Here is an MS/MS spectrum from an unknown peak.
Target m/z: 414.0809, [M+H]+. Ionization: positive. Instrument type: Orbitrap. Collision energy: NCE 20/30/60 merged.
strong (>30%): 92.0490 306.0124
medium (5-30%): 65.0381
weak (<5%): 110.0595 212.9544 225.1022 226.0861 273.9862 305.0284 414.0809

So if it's [M+H]+, the molecule itself is 414.0809 - 1.0073 = 413.0736 Da.
Allowing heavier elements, C20H20BrN3O2 fits at -0.6 ppm (RDBE 12).
Assigned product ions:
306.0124 C14H13BrNO2+, loss of C6H8N2
110.0595 C6H8NO+, loss of C14H13BrN2O
92.0490 C6H6N+, loss of C14H15BrN2O2
Observed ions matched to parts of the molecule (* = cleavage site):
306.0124 *Cc1cc(Br)c(OCc2cccnc2)c(OC)c1
110.0595 *OCc1cccnc1
Candidate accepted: N(Cc1cc(Br)c(OCc2cccnc2)c(OC)c1)Cc1ccccn1, C20H20BrN3O2.
